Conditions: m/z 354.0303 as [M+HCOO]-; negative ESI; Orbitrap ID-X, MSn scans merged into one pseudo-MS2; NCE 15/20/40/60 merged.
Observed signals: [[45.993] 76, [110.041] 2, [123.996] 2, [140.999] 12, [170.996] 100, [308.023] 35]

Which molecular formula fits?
C13H9ClFN3O3
Precursor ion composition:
C14H10ClFN3O5-
Annotate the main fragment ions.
308.023 C13H8ClFN3O3-; 170.996 C6H4ClN2O2-; 45.993 NO2-
SMILES:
O=C(Nc1ccc(F)cc1)Nc1ccc(Cl)c([N+](=O)[O-])c1
Name:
DTHIB
